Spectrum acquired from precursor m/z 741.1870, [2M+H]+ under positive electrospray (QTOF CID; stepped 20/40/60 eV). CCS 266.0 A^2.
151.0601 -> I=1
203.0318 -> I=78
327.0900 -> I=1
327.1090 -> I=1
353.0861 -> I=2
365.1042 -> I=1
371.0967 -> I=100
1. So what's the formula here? C15H13F3N4O4
2. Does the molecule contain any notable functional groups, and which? carboxylic acid, amide, benzene ring, trifluoromethyl
3. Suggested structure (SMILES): O=C(O)C1Cn2cnnc2CN1C(=O)c1ccc(OCC(F)(F)F)cc1
